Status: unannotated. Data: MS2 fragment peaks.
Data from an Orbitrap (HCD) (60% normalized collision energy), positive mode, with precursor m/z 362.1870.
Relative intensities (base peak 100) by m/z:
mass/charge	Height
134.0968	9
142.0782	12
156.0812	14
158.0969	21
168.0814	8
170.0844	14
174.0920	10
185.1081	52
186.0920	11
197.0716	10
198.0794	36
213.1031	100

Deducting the [M+H]+ adduct from the precursor gives 362.1870 - 1.0073 = 361.1797 Da.
Mass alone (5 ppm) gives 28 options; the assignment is C22H23N3O2, error +1.9 ppm, RDBE 13.
Interpretation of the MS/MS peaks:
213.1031 C13H13N2O+, loss of C9H11NO
198.0794 C12H10N2O+, loss of C10H14NO
197.0716 C12H9N2O+, loss of C10H15NO
185.1081 C12H13N2+, loss of C10H11NO2
170.0844 C11H10N2+, loss of C11H14NO2
Substructure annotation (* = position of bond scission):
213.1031 *Cn1nc(-c2ccc(C)c(C)c2)ccc1=O
198.0794 *n1nc(-c2ccc(C)c(C)c2)ccc1=O
197.0716 *n1nc(-c2ccc(C)c(C)c2)ccc1=O
Hence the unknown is c1(N(CC)C(=O)Cn2nc(-c3ccc(C)c(C)c3)ccc2=O)ccccc1, corresponding to C22H23N3O2.
